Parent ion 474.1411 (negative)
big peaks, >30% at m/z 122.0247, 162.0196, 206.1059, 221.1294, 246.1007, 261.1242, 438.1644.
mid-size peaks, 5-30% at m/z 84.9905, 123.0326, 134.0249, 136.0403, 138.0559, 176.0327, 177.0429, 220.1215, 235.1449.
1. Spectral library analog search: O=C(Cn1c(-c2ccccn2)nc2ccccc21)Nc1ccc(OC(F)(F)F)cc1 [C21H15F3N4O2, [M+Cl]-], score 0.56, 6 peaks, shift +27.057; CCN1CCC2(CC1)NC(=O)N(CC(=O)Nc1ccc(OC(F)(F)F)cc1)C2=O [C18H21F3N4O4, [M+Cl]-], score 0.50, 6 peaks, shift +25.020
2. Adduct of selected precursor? [M+Cl]-
3. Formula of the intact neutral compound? C21H24F3N3O4
4. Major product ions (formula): 438.1644 C21H23F3N3O4-, 261.1242 C14H17N2O3-, 162.0196 C8H4NO3-
5. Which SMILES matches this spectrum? N1(Cc2cc(=O)c(OC)cn2CC(=O)Nc2ccc(OC(F)(F)F)cc2)CCCCC1
6. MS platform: Orbitrap ID-X, MSn scans merged into one pseudo-MS2
7. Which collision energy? merged NCE 15/20/40/60
